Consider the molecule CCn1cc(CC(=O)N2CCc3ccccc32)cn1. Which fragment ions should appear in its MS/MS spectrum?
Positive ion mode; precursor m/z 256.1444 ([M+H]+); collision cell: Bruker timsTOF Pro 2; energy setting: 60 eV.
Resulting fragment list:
68.050 <3>(C4H6N+) 77.039 <21>(C6H5+) 81.045 <100>(C4H5N2+) 82.066 <4> 91.055 <23>(C7H7+) 92.050 <4>(C6H6N+)
93.057 <6>(C6H7N+) 93.071 <2>(C7H9+) 94.065 <2>(C6H8N+) 95.061 <2>(C5H7N2+) 103.055 <14>(C8H7+) 109.077 <27>(C6H9N2+)
117.058 <8>(C8H7N+) 118.066 <62>(C8H8N+) 120.081 <35>(C8H10N+) 128.050 <4>(C9H6N+)
